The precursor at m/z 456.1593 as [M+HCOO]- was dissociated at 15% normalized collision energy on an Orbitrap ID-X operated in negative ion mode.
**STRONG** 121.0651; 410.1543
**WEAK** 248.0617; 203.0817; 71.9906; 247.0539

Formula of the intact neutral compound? C22H25N3O3S. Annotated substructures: amide; thioether; benzene ring. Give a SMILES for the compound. Cc1cc(C)c(NC(=O)CSc2nnc(COc3c(C)cccc3C)o2)c(C)c1.
